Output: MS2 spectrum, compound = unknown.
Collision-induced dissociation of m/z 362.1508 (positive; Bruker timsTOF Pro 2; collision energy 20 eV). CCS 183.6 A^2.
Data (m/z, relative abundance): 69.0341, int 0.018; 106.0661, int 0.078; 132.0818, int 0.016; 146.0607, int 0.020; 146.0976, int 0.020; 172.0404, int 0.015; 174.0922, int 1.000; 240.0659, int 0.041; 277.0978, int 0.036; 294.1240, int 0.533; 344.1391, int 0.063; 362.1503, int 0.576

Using [M+H]+, the arithmetic 362.1508 - 1.0073 gives 361.1435 Da for M.
Searched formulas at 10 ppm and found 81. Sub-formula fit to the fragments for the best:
C19H24NO4P -2.1 ppm, 100%
C21H19N3O3 +2.4 ppm, 100%
C16H20ClN7O +4.8 ppm, 100%
Result: C21H19N3O3 (+2.4 ppm, RDBE 14). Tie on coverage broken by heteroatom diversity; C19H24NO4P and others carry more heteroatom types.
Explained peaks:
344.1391 C21H18N3O2+, loss of water (H2O)
294.1240 C17H16N3O2+, loss of C4H4O
277.0978 C17H13N2O2+, loss of C4H7NO
174.0922 C11H12NO+, loss of C10H8N2O2
106.0661 C7H8N+, loss of C14H12N2O3
Proposed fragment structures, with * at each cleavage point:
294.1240 *Nc1cccc(CNC(=O)c2cc3ccccc3c(=O)[nH]2)c1
277.0978 *c1cccc(CNC(=O)c2cc3ccccc3c(=O)[nH]2)c1
174.0922 *Cc1cccc(NC(=O)C2CC2)c1
Output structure O=C(NCc1cccc(NC(=O)C2CC2)c1)c1cc2ccccc2c(=O)[nH]1, formula C21H19N3O3.
